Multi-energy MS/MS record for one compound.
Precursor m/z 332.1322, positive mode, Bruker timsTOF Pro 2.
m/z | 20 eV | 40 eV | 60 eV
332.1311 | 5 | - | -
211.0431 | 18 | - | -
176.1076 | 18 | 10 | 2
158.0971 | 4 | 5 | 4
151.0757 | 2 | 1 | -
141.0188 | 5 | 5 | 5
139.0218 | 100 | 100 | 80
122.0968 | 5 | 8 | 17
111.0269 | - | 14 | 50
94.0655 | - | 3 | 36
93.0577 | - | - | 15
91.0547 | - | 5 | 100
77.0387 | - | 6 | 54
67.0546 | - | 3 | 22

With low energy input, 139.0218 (C7H7OS+) is the prominent product ion; with high energy input, 91.0547 (C7H7+) is.
adduct	[M+H]+
fragments	211.0431 C10H11O3S+, 176.1076 C11H14NO+, 139.0218 C7H7OS+, 122.0968 C8H12N+, 111.0269 C6H7S+, 94.0655 C6H8N+, 93.0577 C6H7N+, 91.0547 C7H7+
formula	C18H21NO3S
smiles	c1(NC(=O)CCS(=O)(=O)c2ccc(C)cc2)ccccc1CC
